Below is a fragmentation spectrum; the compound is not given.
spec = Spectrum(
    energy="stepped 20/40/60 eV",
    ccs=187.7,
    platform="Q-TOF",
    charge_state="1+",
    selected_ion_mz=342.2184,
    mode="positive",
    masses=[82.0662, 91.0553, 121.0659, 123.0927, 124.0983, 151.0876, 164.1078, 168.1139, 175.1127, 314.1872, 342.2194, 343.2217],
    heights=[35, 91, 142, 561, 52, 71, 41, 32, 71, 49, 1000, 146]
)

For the [M+H]+ case the neutral comes to 342.2184 - 1.0073 = 341.2111 Da.
Formula: C20H27N3O2, +2.3 ppm, RDBE 9 (one of 29 candidates at 10 ppm).
Going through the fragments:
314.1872 C18H24N3O2+, loss of ethylene (C2H4)
175.1127 C12H15O+, loss of C8H13N3O
164.1078 C10H14NO+, loss of C10H14N2O
151.0876 C8H11N2O+, loss of C12H17NO
123.0927 C7H11N2+, loss of C13H17NO2
121.0659 C8H9O+, loss of C12H19N3O
91.0553 C7H7+, loss of C13H21N3O2
Fragment-to-structure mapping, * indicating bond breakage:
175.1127 *CC1(c2ccccc2OC)CCC1
151.0876 *C(=O)Cc1c(C)nn(C)c1C
123.0927 *Cc1c(C)nn(C)c1C
Candidate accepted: COc1ccccc1C1(CNC(=O)Cc2c(C)nn(C)c2C)CCC1, C20H27N3O2.
